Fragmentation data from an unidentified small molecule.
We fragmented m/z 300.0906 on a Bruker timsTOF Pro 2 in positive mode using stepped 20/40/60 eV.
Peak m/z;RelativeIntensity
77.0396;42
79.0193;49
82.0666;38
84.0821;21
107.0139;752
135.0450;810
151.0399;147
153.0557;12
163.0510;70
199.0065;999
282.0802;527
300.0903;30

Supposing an [M+H]+ ion, M works out to 300.0906 - 1.0073 = 299.0833 Da.
37 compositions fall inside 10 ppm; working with C13H17NO5S (+1.9 ppm; RDBE 6).
Fragments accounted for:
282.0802 C13H16NO4S+, loss of water (H2O)
199.0065 C8H7O4S+, loss of C5H11NO
135.0450 C8H7O2+, loss of C5H11NO3S
107.0139 C6H3O2+, loss of C7H15NO3S
79.0193 C5H3O+, loss of C8H15NO4S
Rough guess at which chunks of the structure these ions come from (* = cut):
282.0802 *C1(C)CCN(S(=O)(=O)c2ccc3c(c2)OCCO3)C1
199.0065 *S(=O)(=O)c1ccc2c(c1)OCCO2
135.0450 *c1ccc2c(c1)OCCO2
Thus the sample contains 1-(2,3-dihydro-1,4-benzodioxine-6-sulfonyl)-3-methylpyrrolidin-3-ol (C13H17NO5S), drawn as CC1(O)CCN(S(=O)(=O)c2ccc3c(c2)OCCO3)C1.
